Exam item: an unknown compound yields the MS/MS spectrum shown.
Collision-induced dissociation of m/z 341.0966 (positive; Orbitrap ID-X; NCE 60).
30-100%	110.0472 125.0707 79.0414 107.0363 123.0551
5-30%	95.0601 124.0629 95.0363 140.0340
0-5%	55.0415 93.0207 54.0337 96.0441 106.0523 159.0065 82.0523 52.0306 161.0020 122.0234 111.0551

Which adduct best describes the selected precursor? [M+H]+. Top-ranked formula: C15H17FN2O4S. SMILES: COc1ncccc1NS(=O)(=O)c1cc(F)ccc1OC(C)C.
